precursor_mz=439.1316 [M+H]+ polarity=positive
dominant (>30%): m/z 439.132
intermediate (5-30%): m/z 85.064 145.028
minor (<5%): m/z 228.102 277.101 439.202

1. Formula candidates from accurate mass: C23H22N2O5S (-1.4 ppm), C16H28ClN4O4PS (-3.2 ppm), C14H31ClN2O7S2 (-4.1 ppm), C19H29F2O3PS2 (-4.7 ppm); 136 CHNOPSFCl formulas within 5 ppm
2. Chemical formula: C23H22N2O5S
3. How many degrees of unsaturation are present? 14
4. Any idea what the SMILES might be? COc1ccc(OC)c2sc(N(CC3CCCO3)C(=O)c3cc4ccccc4o3)nc12
5. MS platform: Orbitrap ID-X
6. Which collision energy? NCE 20
